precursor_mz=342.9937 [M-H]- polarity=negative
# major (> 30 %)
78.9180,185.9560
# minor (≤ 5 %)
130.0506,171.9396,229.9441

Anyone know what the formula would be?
C12H13BrN2O5
Fragment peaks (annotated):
185.9560 C6H5BrNO-, 171.9396 C5H3BrNO-, 78.9180 Br-
Which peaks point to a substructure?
78.9180 = bromide
Q: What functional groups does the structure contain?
carboxylic acid, amide, pyridine, morpholine, aryl bromide
Candidate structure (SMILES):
O=C(O)C1COCCN1C(=O)Cn1cc(Br)ccc1=O
MS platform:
Bruker timsTOF Pro 2
Energy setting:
40 eV
CCS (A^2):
169.3
